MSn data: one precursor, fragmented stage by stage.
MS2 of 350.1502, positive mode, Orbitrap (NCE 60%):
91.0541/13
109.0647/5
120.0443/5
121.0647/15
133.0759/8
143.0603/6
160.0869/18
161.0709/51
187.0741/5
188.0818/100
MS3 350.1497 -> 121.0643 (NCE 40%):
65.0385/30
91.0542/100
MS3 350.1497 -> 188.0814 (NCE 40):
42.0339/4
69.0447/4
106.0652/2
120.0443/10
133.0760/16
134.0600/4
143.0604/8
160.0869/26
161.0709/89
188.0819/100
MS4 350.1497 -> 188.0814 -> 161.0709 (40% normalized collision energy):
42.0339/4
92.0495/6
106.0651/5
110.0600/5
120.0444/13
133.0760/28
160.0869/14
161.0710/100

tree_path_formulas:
C20H20N3O3+ -(C12H11N3O2)-> C8H9O+
C20H20N3O3+ -(C10H10O2)-> C10H10N3O+ -(CHN)-> C9H9N2O+
adduct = [M+H]+
formula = C20H19N3O3
smiles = COc1ccccc1CCC(=O)Nc1cnc(-c2cccc(O)c2)nc1
